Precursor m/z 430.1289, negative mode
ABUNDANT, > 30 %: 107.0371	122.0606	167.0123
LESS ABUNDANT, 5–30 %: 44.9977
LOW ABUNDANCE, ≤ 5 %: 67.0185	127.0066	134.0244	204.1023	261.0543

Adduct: [M+HCOO]-
Formula: C19H20ClN5O2
Precursor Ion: C20H21ClN5O4-
Name: 1-{8-CHLORO-[1,2,4]TRIAZOLO[4,3-A]PYRIDIN-3-YL}-N-(3-METHOXYPHENYL)PIPERIDINE-4-CARBOXAMIDE
Smiles: COc1cccc(NC(=O)C2CCN(c3nnc4c(Cl)cccn34)CC2)c1
Instrument: Orbitrap ID-X
Collision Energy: NCE 60
